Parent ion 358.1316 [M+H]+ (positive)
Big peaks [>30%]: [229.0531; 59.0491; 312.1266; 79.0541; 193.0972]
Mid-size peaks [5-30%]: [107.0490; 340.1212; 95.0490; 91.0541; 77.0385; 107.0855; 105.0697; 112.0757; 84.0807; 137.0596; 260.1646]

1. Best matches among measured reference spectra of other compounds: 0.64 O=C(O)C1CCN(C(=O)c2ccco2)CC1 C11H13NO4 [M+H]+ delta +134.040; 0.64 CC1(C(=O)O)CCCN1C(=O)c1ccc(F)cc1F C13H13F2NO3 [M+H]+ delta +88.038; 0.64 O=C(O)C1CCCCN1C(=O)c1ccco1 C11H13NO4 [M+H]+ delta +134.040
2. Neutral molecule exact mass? 357.1246
3. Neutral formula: C16H23NO6S
4. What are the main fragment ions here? 312.1266 C15H22NO4S+, 229.0531 C10H13O4S+, 59.0491 C3H7O+
5. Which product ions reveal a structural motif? 77.0385 = phenyl
6. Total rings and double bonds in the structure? 6
7. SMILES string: COCCOc1ccc(S(=O)(=O)N2CCCC(C(=O)O)C2)cc1C
8. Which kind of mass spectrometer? Orbitrap ID-X, MSn scans merged into one pseudo-MS2
9. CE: NCE 20/30/40/60 merged
